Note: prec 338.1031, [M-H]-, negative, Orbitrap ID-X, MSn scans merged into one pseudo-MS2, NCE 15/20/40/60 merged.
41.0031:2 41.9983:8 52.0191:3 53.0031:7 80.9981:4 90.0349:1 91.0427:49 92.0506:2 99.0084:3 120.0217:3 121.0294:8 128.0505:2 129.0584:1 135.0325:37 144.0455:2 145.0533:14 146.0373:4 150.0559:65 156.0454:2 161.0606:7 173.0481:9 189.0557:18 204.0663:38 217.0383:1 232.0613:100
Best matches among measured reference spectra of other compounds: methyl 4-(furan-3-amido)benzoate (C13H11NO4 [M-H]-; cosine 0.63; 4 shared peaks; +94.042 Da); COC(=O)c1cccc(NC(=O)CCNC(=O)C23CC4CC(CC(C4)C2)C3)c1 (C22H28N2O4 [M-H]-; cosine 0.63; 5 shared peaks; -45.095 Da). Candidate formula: C19H17NO5. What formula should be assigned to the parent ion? C19H16NO5-. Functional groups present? ester; lactone; amide; methoxy; benzene ring. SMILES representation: COC(=O)c1ccc(NC(=O)C2CC(=O)OC2c2ccccc2)cc1. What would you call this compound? methyl 4-[(5-oxo-2-phenyloxolane-3-carbonyl)amino]benzoate.
